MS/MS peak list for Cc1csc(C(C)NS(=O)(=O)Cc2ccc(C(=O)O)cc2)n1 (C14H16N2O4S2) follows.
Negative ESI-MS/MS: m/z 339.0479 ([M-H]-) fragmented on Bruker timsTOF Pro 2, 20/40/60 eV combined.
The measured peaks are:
Tall (30-100%): 98.006, 170.028, 240.033, 339.047. Medium (5-30%): 78.972, 135.045, 196.044, 205.011. Short (0-5%): 70.995, 187.000, 204.003, 275.086.
